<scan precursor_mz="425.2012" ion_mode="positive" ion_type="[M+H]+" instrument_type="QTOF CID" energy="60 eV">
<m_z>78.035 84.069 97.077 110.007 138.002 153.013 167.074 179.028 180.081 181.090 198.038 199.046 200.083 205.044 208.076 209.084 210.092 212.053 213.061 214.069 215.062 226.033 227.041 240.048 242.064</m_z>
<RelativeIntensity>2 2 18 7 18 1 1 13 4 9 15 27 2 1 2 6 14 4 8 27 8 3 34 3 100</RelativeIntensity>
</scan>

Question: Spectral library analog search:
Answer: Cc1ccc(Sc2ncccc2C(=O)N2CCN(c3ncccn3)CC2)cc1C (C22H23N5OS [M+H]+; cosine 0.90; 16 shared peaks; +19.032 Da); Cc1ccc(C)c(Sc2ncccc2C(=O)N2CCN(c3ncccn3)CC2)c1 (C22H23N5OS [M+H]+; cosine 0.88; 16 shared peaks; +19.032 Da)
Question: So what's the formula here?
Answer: C23H28N4O2S
Question: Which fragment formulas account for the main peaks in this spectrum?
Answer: 242.064 C14H12NOS+, 214.069 C13H12NS+, 213.061 C13H11NS+, 199.046 C12H9NS+, 198.038 C12H8NS+, 179.028 C8H7N2OS+, 138.002 C6H4NOS+, 97.077 C5H9N2+
Question: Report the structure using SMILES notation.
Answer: Cc1ccc(Sc2ncccc2C(=O)N2CCN(CC(=O)NC3CC3)CC2)c(C)c1
